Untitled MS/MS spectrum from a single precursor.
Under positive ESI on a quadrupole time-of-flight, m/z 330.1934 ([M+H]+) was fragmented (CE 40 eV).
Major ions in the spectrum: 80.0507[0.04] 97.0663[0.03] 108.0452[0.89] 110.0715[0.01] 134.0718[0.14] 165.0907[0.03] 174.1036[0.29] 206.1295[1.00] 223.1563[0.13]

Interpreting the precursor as [M+H]+ gives M = 330.1934 - 1.0073, i.e. 329.1861 Da.
10 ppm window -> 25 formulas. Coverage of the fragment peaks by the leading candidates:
C14H24FN5O3 -0.6 ppm, 100%
C15H28N3O3P -2.1 ppm, 100%
C17H23N5O2 +2.9 ppm, 100%
Result: C17H23N5O2 (+2.9 ppm, RDBE 9). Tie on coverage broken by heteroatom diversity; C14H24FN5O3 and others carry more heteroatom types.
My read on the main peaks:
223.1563 C11H19N4O+, loss of C6H5NO
206.1295 C11H16N3O+, loss of C6H8N2O
174.1036 C10H12N3+, loss of C7H12N2O2
134.0718 C7H8N3+, loss of C10H16N2O2
108.0452 C6H6NO+, loss of C11H18N4O
Cleavage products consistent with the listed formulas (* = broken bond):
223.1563 *NCC1CC(OC)CN1c1cc(C)ncn1
206.1295 *CC1CC(OC)CN1c1cc(C)ncn1
174.1036 *CC1CC(*)CN1c1cc(C)ncn1
108.0452 *C(=O)c1c[nH]cc1C
Correct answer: COC1CC(CNC(=O)c2c[nH]cc2C)N(c2cc(C)ncn2)C1 with formula C17H23N5O2
